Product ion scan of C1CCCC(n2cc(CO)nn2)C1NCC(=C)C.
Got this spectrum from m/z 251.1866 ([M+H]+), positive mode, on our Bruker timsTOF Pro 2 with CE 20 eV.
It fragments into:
81.070 | 21% "C6H9+" / 110.097 | 26% "C7H12N+" / 151.123 | 17% / 152.144 | 100% "C10H18N+" / 192.163 | 18% / 205.171 | 21% / 223.181 | 31% / 251.187 | 16% "C13H23N4O+"
Ion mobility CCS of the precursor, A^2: 160.6
